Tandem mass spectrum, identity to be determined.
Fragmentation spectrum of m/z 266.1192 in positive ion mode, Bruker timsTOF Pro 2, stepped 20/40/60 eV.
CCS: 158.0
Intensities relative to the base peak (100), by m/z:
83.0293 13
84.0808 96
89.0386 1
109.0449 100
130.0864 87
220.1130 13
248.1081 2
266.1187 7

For [M+H]+ the neutral molecule weighs 266.1192 - 1.0073 = 265.1119.
Formula: C14H16FNO3, +1.9 ppm, RDBE 7 (one of 17 candidates at 10 ppm).
Consistent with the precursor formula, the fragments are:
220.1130 C13H15FNO+, loss of formic acid (or H2O + CO) (CH2O2)
130.0864 C6H12NO2+, loss of C8H5FO
109.0449 C7H6F+, loss of C7H11NO3; fluorobenzyl
84.0808 C5H10N+, loss of C9H7FO3; tetrahydropyridinium (piperidine type)
Observed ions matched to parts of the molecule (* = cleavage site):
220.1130 *C1CCCCN1C(=O)Cc1ccc(F)cc1
130.0864 *N1CCCCC1C(=O)O
109.0449 *Cc1ccc(F)cc1
84.0808 *C1CCCCN1*
Solution: (2R)-1-[2-(4-fluorophenyl)acetyl]piperidine-2-carboxylic acid (C14H16FNO3), SMILES O=C(O)C1CCCCN1C(=O)Cc1ccc(F)cc1.
